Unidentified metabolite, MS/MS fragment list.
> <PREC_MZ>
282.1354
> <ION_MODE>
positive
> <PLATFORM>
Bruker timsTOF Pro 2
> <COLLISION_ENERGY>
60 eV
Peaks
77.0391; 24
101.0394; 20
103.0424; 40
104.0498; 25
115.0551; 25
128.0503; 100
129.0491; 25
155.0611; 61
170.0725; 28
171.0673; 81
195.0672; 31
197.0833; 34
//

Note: [M+H]+ assumed; M = 282.1354 - 1.0073 = 281.1281 Da.
Of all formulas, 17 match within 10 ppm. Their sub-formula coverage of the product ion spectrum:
C15H15N5O +1.6 ppm, 95%
C12H16FN5O2 -2.4 ppm, 47%
C13H20N3O2P -4.2 ppm, 77%
C14H19NO5 +6.4 ppm, 57%
Since C15H15N5O explains more fragment intensity than any rival, it was chosen (+1.6 ppm, RDBE 11).
Observed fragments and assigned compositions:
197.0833 C11H9N4+, loss of C4H7NO
195.0672 C11H7N4+, loss of C4H9NO
171.0673 C9H7N4+, loss of C6H9NO
77.0391 C6H5+, loss of C9H11N5O; phenyl
Substructure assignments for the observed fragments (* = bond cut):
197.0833 *c1cc(-c2ccccc2)nc2ncnn12
195.0672 *c1cc(-c2ccccc2)nc2ncnn12
77.0391 *c1ccccc1
The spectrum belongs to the C15H15N5O compound OC1CCN(c2cc(-c3ccccc3)nc3ncnn23)C1.
